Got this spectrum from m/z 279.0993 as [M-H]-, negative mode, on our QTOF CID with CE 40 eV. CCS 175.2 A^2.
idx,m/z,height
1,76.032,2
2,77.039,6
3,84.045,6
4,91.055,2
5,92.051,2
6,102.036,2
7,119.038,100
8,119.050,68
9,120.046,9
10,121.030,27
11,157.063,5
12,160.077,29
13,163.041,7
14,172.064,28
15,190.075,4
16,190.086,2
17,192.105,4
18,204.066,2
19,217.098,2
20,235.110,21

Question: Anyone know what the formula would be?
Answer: C13H16N2O5
Question: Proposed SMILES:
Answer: COCC(C)(NC(=O)c1ccc(C(=O)O)cc1)C(N)=O
